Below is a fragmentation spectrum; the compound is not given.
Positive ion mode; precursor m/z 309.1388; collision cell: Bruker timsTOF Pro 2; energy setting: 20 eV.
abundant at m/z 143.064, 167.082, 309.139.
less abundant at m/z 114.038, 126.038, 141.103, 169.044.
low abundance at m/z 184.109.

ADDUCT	[M+H]+
FORMULA	C14H20N4O2S
RDBE	7
SMILES	CC(CNC(=O)Nc1cc(C(C)(C)C)on1)c1nccs1
NAME	3-(5-tert-butyl-1,2-oxazol-3-yl)-1-[2-(1,3-thiazol-2-yl)propyl]urea
